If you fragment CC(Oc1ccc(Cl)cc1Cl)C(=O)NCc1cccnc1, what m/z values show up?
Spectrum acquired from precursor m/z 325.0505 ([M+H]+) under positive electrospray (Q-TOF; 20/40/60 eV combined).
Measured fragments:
big peaks: m/z 107.0616, 164.0949 [C9H12N2O+], 325.0510 [C15H15Cl2N2O2+]
mid-size peaks: m/z 80.0498 [C5H6N+], 106.0657
small peaks: m/z 134.0605 [C8H8NO+], 163.0871 [C9H11N2O+]
CCS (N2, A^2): 169.1
